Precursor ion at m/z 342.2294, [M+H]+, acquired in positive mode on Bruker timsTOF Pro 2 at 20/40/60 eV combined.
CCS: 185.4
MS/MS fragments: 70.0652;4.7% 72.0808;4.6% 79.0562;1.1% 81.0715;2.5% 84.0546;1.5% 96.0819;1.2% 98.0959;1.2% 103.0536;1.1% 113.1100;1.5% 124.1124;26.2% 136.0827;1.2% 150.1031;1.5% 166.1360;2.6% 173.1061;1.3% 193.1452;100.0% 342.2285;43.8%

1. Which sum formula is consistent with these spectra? C19H27N5O
2. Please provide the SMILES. CC(C(=O)NCCc1ccccc1)N1CCCC(Cn2cncn2)C1
